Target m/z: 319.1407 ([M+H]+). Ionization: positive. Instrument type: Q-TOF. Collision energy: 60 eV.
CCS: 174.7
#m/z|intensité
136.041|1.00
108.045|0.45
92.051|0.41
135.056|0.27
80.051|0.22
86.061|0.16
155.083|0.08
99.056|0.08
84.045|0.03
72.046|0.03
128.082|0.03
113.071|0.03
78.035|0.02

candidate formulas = C12H19FN4O5 (-1.6 ppm), C14H26Cl2F2O (+1.7 ppm), C15H18N4O4 (+1.9 ppm), C18H17F3N2 (-3.0 ppm); 43 CHNOPSFCl formulas within 10 ppm
formula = C15H18N4O4
smiles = CCc1nnc(C2CN(C(=O)c3cncc(C)c3O)CCO2)o1
